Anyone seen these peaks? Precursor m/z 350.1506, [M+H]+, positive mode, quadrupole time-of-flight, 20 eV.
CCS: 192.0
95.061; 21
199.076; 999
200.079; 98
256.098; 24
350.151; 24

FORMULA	C20H19N3O3
FRAGMENTS	199.076 C13H11O2+
NAME	2-[(4,5-dimethyl-2-phenylfuran-3-yl)formamido]-N-(pyridin-3-yl)acetamide
SMILES	Cc1oc(-c2ccccc2)c(C(=O)NCC(=O)Nc2cccnc2)c1C
